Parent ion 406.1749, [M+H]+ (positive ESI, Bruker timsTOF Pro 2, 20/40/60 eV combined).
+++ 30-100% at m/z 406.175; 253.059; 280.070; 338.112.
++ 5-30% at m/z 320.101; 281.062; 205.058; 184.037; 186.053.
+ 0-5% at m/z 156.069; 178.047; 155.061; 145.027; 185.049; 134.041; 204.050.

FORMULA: C21H22F3N3O2
PRECURSOR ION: C21H23F3N3O2+
FRAGMENTS: 338.112 C16H15F3N3O2+; 320.101 C16H13F3N3O+; 280.070 C13H9F3N3O+; 253.059 C12H8F3N2O+; 205.058 C11H7F2N2+; 156.069 C10H8N2+; 155.061 C10H7N2+
RDBE: 11
GROUPS: amide, benzene ring, trifluoromethyl
SMILES: C=CCN(C(=O)c1nn(-c2ccccc2C(F)(F)F)c(C)cc1=O)C1CCCC1
